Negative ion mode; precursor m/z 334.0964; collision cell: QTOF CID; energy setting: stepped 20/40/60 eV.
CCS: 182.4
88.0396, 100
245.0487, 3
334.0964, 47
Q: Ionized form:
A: [M-H]-
Q: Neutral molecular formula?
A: C16H18ClN3O3
Q: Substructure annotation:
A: carboxylic acid; amide; benzene ring; pyrazole; aryl chloride
Q: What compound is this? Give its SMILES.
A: Cc1nn(-c2ccc(Cl)cc2)c(C)c1CC(=O)NC(C)C(=O)O
